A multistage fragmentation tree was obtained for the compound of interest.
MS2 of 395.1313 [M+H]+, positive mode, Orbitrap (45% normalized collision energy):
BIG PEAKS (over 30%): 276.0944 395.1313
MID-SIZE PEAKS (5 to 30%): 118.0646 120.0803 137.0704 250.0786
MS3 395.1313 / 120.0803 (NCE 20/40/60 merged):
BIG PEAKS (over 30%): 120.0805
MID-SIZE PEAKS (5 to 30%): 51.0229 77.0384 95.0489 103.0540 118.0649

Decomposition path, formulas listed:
C21H17F2N4O2+, minus C13H7F2N3O2 gives C8H10N+
{"formula": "C21H16F2N4O2", "smiles": "O=C(Nc1ccc(N2CCN(c3ccccc3)C2=O)nc1)c1cc(F)cc(F)c1", "name": "3,5-DIFLUORO-N-[6-(2-OXO-3-PHENYLIMIDAZOLIDIN-1-YL)PYRIDIN-3-YL]BENZAMIDE"}
